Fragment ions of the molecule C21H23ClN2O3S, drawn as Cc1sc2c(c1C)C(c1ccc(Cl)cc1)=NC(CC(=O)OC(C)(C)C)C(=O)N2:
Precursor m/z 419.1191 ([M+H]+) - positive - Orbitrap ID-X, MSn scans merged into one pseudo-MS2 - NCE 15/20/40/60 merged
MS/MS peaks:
w, below 5%: [123.026 / 67.054]
m, 5-30%: [299.041 / 275.041 / 187.032 / 180.048 / 154.032 / 138.037 / 111.026 / 104.049 / 95.049 / 79.054 / 77.038 / 58.995]
s, above 30% of base peak: [363.056 / 345.046 / 327.035 / 303.035 / 208.043 / 166.032]
